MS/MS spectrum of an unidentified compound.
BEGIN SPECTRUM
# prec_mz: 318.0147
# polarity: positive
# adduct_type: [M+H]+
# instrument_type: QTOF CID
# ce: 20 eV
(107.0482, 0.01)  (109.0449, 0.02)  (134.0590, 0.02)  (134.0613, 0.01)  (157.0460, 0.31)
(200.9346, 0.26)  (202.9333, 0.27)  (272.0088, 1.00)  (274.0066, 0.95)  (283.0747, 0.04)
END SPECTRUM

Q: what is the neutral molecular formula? C12H13BrFNO3
What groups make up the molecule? carboxylic acid, amide, benzene ring, aryl fluoride, aryl bromide
Annotated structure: CC(C)C(NC(=O)c1cc(Br)ccc1F)C(=O)O
What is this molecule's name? (2R)-2-[(5-bromo-2-fluorophenyl)formamido]-3-methylbutanoic acid
